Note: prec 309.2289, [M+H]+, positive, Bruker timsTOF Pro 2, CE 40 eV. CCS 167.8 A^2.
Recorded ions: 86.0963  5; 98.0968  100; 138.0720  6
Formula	C16H28N4O2
Smiles	O=C(NCc1cc(C)no1)N1CCC(CN(C)C(C)C)CC1
